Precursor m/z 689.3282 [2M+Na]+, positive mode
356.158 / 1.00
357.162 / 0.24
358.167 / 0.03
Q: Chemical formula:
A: C17H23N3O4
Q: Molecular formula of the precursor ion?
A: C34H46N6NaO8+
Q: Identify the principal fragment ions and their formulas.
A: 356.158 C17H23N3NaO4+
Q: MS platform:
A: Bruker timsTOF Pro 2
Q: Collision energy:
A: stepped 20/40/60 eV
Q: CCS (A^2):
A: 252.6
